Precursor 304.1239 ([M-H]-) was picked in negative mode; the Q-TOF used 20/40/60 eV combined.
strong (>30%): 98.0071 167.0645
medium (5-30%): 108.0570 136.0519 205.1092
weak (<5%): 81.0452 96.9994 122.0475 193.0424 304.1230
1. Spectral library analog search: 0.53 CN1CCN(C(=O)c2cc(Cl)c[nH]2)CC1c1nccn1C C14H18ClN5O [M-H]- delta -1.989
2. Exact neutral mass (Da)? 305.1310
3. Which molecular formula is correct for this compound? C14H19N5OS
4. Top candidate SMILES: Cc1csc(C(NC(=O)NCc2ccnn2C)C2CC2)n1
